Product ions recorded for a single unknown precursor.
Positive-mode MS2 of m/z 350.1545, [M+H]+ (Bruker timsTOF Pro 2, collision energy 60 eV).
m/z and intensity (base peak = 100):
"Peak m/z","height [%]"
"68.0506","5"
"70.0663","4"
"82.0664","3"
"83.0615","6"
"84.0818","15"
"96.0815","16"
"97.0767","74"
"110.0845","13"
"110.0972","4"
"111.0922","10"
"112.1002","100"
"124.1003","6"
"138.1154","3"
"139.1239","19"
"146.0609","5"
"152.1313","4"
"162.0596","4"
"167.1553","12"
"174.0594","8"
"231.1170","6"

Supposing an [M+H]+ ion, M works out to 350.1545 - 1.0073 = 349.1472 Da.
At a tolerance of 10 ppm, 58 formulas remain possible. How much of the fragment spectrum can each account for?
C12H18F3N7O2 -0.5 ppm, 88%
C17H21ClFN5 +0.8 ppm, 88%
C17H23N3O3S +3.5 ppm, 89%
C11H24N7O2PS +6.4 ppm, 89%
Candidate C17H23N3O3S preferred (+3.5 ppm, RDBE 8); candidates such as C11H24N7O2PS achieve the same coverage only with more heteroatom kinds.
Fragment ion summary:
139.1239 C8H15N2+, loss of C9H9NO3S
112.1002 C6H12N2+, loss of C11H12NO3S
97.0767 C5H9N2+, loss of C12H15NO3S
96.0815 C6H10N+, loss of C11H14N2O3S
84.0818 C5H10N+, loss of C12H14N2O3S
Product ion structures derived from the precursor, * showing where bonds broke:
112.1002 *C(C)N1CCN(*)CC1
So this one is 3-{4-[1-(1,3-benzoxazol-2-yl)ethyl]piperazin-1-yl}-1lambda6-thiolane-1,1-dione, C17H23N3O3S, with SMILES CC(c1nc2ccccc2o1)N1CCN(C2CCS(=O)(=O)C2)CC1.
